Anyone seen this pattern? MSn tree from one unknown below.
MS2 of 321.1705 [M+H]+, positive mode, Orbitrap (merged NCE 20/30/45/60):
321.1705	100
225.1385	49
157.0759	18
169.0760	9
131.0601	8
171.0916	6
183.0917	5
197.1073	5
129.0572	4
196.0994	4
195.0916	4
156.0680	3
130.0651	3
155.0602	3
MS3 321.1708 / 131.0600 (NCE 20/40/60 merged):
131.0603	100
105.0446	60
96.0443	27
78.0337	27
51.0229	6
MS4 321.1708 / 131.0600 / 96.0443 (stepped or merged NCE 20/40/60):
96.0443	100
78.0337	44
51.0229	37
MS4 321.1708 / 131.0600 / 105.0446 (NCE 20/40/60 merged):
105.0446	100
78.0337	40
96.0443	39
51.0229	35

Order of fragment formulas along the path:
C19H21N4O+, minus C11H14N2O gives C8H7N2+, minus C2H2 gives C6H5N2+
Formula: C19H20N4O
Smiles: c1ccc2c(N3CCC(COc4cnccn4)CC3)ccnc2c1
